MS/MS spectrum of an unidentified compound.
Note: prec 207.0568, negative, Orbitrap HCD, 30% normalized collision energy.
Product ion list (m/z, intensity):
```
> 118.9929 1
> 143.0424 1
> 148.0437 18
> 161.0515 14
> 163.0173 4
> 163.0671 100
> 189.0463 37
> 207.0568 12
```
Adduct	[M-H]-
Precursor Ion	C10H8FN2O2-
Formula	C10H9FN2O2
Rdbe	7
Smiles	O=C(O)CCc1nc2c(F)cccc2[nH]1
